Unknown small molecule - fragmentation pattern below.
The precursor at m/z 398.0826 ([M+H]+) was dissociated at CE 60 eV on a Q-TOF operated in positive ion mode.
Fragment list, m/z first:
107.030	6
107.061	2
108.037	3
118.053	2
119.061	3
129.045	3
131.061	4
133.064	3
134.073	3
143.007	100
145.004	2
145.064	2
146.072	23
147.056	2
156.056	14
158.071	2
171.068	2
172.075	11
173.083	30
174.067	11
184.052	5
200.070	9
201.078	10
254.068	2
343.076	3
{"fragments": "143.007 C7H5ClF+, 107.030 C7H4F+", "formula": "C19H13ClFN5O2", "rdbe": "15", "groups": "amide; benzene ring; pyrazole; pyrimidine; aryl fluoride; aryl chloride", "name": "2-(2-chloro-6-fluorophenyl)-N-(4-{4-oxo-1H,4H,5H-pyrazolo[3,4-d]pyrimidin-1-yl}phenyl)acetamide", "smiles": "O=C(Cc1c(F)cccc1Cl)Nc1ccc(-n2ncc3c(=O)[nH]cnc32)cc1"}
